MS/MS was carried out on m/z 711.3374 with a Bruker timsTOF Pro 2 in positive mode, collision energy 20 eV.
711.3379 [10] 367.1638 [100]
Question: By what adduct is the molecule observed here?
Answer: [2M+Na]+
Question: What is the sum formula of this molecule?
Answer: C19H24N2O4
